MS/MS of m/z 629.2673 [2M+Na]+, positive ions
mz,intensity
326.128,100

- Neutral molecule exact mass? 303.1383
- Provide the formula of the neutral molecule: C16H18FN3O2
- Precursor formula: C32H36F2N6NaO4+
- Product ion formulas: 326.128 C16H18FN3NaO2+
- Which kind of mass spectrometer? Bruker timsTOF Pro 2
- Collision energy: 20/40/60 eV combined
- Collision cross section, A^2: 236.2
